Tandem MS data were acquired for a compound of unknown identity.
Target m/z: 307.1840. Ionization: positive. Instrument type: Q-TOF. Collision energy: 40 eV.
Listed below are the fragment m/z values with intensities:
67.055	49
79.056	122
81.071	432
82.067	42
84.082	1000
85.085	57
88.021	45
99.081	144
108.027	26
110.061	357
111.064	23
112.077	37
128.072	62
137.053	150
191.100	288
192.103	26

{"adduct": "[M+H]+", "neutral_mass": "306.1755", "precursor_ion": "C14H25F2N2O3+", "fragments": "191.100 C8H13F2N2O+, 137.053 C4H7F2N2O+, 99.081 C6H11O+, 84.082 C5H10N+, 81.071 C6H9+", "diagnostic_ions": "84.082 = tetrahydropyridinium (piperidine type)", "formula": "C14H24F2N2O3", "rdbe": "3", "groups": "urea, piperidine", "smiles": "O=C(NCC(F)F)N1CCC(OCC2CCCCO2)CC1"}
